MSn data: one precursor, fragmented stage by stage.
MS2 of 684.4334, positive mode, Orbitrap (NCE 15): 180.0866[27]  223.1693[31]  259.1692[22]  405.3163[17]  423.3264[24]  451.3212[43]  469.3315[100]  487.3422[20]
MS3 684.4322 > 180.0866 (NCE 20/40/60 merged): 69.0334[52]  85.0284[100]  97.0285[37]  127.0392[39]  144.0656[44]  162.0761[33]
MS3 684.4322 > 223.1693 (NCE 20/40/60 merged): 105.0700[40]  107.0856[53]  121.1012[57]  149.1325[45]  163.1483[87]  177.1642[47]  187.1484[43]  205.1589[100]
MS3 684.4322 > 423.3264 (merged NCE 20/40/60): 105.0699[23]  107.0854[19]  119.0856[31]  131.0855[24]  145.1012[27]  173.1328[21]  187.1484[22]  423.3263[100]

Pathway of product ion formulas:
C36H62NO11+ -(C22H39NO9)-> C14H23O2+
C36H62NO11+ -(C7H19NO9)-> C29H43O2+
1. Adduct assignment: [M+NH4]+
2. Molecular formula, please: C36H58O11
3. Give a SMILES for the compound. OC1C(O)C(CO)OC(OC(=O)C23CCC(C)(C)C(O)C2C2=CCC4C5(C)CC(O)C(O)C(C)(C)C5C(O)CC4(C)C2(C)CC3)C1O
